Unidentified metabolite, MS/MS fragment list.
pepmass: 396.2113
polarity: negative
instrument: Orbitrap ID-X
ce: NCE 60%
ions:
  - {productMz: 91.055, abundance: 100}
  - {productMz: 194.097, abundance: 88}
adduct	[M-H]-
precursor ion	C23H30N3OS-
formula	C23H31N3OS
rdbe	10
groups	alcohol; tertiary amine; benzene ring
smiles	CN(C)C1CCCCC1NC(=S)NC(c1ccccc1)C(O)c1ccccc1
